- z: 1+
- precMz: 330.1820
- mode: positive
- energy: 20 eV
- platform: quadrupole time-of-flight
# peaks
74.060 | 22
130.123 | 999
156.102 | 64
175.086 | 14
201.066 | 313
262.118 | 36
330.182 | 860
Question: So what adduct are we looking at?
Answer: [M+H]+
Question: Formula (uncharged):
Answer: C18H23N3O3
Question: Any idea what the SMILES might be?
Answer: [nH]1c(=O)cc(CNC(=O)N2CCOC(CCC)C2)c2ccccc12
